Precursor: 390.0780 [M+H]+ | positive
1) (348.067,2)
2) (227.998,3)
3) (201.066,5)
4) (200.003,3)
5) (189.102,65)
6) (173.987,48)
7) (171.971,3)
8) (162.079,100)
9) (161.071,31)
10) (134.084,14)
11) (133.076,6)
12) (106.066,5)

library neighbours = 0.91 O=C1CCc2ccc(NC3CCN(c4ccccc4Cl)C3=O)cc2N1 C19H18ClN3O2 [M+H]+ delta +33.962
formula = C19H17Cl2N3O2
smiles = O=C1CCc2ccc(NC3CCN(c4ccc(Cl)c(Cl)c4)C3=O)cc2N1
name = 7-{[1-(3,4-dichlorophenyl)-2-oxopyrrolidin-3-yl]amino}-1,2,3,4-tetrahydroquinolin-2-one
instrument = Bruker timsTOF Pro 2
collision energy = 40 eV
ccs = 200.8
